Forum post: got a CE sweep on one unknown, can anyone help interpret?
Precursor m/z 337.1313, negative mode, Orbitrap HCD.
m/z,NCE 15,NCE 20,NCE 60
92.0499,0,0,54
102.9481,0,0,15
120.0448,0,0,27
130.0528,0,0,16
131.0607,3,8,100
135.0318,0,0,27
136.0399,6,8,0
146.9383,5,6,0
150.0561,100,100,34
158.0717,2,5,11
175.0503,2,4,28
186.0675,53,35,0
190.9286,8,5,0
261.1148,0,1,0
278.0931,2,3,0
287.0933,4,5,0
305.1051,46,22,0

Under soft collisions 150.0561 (C8H8NO2-) leads; under hard collisions 131.0607 (C8H7N2-) leads.
Which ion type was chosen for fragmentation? [M-H]-. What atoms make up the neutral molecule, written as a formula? C18H18N4O3. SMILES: COC(=O)c1ccccc1NC(=O)CNCn1cnc2ccccc21.
